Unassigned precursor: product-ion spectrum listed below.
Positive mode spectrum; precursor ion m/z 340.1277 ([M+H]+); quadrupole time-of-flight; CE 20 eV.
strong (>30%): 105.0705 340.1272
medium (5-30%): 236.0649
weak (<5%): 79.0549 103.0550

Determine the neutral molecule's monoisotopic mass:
339.1195
What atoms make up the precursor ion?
C16H17F3N3O2+
Which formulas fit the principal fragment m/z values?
236.0649 C8H9F3N3O2+
Peak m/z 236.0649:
C8H9F3N3O2+
Which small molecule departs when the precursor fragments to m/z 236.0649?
C8H8
Molecular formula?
C16H16F3N3O2
Index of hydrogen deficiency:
9
Annotated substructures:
amide, benzene ring, trifluoromethyl
Give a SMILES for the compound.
CN(CCc1ccccc1)C(=O)c1ccc(OCC(F)(F)F)nn1
Best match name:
N-methyl-N-(2-phenylethyl)-6-(2,2,2-trifluoroethoxy)pyridazine-3-carboxamide
